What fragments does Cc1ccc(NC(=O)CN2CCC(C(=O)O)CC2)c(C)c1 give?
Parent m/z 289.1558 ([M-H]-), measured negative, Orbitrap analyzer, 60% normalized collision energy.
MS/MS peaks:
245.1654=43 "C15H21N2O-"; 227.1544=30 "C15H19N2-"; 189.1019=26 "C11H13N2O-"; 177.1025=85 "C10H13N2O-"; 160.0764=23 "C10H10NO-"; 159.0918=37 "C10H11N2-"; 143.0732=51 "C10H9N-"; 140.0710=223 "C7H10NO2-"; 128.0711=66 "C6H10NO2-"; 124.0763=32 "C7H10NO-"; 120.0813=1000 "C8H10N-"; 96.0449=23 "C5H6NO-"; 94.0656=22 "C6H8N-"
